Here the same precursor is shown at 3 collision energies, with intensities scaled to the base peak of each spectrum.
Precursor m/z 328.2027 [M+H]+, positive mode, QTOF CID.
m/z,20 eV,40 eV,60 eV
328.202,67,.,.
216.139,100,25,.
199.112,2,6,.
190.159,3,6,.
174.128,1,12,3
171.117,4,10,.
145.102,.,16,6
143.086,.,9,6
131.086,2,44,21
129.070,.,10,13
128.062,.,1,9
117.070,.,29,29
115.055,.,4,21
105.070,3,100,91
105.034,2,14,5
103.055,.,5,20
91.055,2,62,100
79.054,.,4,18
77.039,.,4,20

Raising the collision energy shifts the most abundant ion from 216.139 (C14H18NO+) to 91.055 (C7H7+).
Question: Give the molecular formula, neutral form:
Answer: C19H25N3O2
Question: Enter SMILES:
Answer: Cc1noc(C)c1NC(=O)N1CCCC(C)(c2ccccc2)CC1
